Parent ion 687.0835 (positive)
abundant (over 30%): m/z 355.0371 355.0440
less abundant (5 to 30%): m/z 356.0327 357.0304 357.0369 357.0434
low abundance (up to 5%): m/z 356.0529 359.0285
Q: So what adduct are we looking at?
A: [2M+Na]+
Q: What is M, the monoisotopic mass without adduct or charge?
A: 332.0485
Q: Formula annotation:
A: C14H17ClO5S
Q: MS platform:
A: Bruker timsTOF Pro 2
Q: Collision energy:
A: 20 eV
Q: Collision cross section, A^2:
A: 254.6
